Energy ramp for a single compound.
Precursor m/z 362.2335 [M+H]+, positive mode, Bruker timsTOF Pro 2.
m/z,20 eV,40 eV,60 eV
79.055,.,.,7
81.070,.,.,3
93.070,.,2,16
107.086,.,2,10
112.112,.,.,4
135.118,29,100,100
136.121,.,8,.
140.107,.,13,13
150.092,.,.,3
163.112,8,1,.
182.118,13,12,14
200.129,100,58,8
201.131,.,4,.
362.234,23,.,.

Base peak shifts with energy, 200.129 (C10H18NO3+) first, then 135.118 (C10H15+) at the top of the ramp.
Q: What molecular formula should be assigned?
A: C21H31NO4
Q: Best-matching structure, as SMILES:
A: C1C2CC3CC(C2)C(C(=O)N2C(C)CCC4OC(C(=O)OC)CC42)C1C3
